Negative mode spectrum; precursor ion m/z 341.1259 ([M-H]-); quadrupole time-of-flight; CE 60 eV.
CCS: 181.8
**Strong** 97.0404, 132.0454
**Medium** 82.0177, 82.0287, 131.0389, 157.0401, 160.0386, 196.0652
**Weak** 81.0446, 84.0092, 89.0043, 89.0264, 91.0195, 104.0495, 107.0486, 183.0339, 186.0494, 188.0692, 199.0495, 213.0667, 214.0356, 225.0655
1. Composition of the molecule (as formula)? C17H18N4O4
2. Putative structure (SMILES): Cc1nc2ccc(C(=O)NC3COCC3Oc3cnn(C)c3)cc2o1
